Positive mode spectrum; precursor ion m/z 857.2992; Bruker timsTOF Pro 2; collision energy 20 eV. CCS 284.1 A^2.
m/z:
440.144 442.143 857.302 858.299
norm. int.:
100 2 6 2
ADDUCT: [2M+Na]+
FORMULA: C21H27N3O2S2
